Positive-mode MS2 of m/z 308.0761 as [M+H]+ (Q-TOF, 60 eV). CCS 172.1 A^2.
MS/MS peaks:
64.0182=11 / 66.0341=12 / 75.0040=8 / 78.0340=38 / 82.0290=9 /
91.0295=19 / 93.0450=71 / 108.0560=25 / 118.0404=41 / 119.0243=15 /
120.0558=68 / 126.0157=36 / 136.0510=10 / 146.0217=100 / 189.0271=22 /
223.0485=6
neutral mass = 307.0681
formula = C13H8F3N5O
smiles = O=C(Nc1cc(C(F)(F)F)ccn1)c1ccc2nncn2c1
